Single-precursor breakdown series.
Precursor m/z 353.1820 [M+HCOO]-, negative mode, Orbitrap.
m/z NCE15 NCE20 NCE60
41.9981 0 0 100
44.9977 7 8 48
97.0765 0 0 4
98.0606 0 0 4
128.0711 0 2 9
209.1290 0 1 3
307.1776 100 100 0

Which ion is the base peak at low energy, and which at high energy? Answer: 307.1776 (C15H23N4O3-) and 41.9981 (CNO-), respectively.
formula	C15H24N4O3
smiles	c1(C2CCCCN2C(=O)NCC)nnc(C2CCOCC2)o1
